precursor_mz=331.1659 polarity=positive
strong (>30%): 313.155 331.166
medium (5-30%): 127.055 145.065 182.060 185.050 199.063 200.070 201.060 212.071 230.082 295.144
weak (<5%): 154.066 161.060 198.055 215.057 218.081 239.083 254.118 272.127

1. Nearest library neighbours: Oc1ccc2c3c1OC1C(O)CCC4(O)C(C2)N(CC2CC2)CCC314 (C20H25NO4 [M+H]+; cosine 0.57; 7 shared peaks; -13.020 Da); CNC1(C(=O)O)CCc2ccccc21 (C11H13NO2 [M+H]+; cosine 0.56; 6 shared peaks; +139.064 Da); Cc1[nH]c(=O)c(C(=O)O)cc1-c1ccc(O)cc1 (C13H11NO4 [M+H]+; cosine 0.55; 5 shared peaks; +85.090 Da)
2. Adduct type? [M+H]+
3. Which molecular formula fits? C18H22N2O4
4. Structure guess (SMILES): CCC(O)COc1cccc(Oc2ccnc(C(=O)NC)c2)c1C
5. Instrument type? Bruker timsTOF Pro 2
6. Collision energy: 20/40/60 eV combined
7. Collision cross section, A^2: 179.7
